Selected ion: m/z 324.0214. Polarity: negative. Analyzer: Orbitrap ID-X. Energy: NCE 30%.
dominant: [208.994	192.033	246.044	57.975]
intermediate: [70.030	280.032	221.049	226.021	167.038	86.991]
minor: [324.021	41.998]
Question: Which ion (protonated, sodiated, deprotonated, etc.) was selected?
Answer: [M-H]-
Question: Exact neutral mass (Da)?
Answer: 325.0288
Question: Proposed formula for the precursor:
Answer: C13H11ClN3O3S-
Question: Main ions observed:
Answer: 280.032 C12H11ClN3OS-; 246.044 C12H9ClN3O-; 226.021 C9H9ClN3S-; 208.994 C9H6ClN2S-; 192.033 C9H7ClN3-; 167.038 C8H8ClN2-; 86.991 C3H3OS-; 57.975 CNS-
Question: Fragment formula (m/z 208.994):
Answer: C9H6ClN2S-
Question: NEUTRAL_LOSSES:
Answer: CO2 (carbon dioxide) to 280.032
Question: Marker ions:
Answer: 41.998 = cyanate
Question: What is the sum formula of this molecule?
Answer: C13H12ClN3O3S
Question: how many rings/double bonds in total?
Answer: 9
Question: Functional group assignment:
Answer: carboxylic acid, thioether, benzene ring, aryl chloride
Question: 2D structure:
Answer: CC(=NNC1=NC(=O)C(CC(=O)O)S1)c1ccc(Cl)cc1
